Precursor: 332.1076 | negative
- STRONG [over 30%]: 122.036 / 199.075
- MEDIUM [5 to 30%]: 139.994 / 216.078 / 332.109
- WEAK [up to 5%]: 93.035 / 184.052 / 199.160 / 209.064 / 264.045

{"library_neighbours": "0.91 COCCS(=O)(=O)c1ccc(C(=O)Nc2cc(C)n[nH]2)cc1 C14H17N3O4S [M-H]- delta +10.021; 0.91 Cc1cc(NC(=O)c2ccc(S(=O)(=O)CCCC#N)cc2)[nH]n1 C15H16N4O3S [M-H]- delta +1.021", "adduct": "[M-H]-", "candidate_formulas": "C16H19N3O3S (+0.5 ppm), C19H15F4N (+2.4 ppm), C14H16FN7S (-7.0 ppm), C11H25FNO5PS (-7.9 ppm); 65 CHNOPSFCl formulas within 10 ppm", "formula": "C16H19N3O3S", "fragments": "209.064 C11H13O2S-, 122.036 C5H4N3O-", "smiles": "Cc1cc(NC(=O)c2ccc(S(=O)(=O)C3CCCC3)cc2)[nH]n1", "instrument": "Bruker timsTOF Pro 2", "collision_energy": "40 eV", "ccs": "184.6"}
